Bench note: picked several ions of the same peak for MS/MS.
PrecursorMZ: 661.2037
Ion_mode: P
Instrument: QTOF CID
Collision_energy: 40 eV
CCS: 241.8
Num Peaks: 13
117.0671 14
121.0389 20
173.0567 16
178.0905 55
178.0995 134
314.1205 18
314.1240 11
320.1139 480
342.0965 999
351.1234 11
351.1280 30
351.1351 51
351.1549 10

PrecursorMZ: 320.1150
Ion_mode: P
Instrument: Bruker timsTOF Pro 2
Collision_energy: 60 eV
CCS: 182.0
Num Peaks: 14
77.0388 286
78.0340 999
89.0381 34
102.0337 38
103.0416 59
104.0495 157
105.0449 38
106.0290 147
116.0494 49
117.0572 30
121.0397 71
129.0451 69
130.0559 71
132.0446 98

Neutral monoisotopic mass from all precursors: 319.1072 from 661.2037 as [2M+Na]+; 319.1077 from 320.1150 as [M+H]+.
Elemental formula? C17H13N5O2
Major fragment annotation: from the [M+H]+ precursor, 129.0451 C8H5N2+; 105.0449 C6H5N2+; 78.0340 C5H4N+
Structure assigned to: 2-(5-{6-cyclopropyl-3-methyl-[1,2]oxazolo[5,4-b]pyridin-4-yl}-1,2,4-oxadiazol-3-yl)pyridine
In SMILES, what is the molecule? c1(-c2ccccn2)noc(-c2cc(C3CC3)nc3onc(C)c23)n1
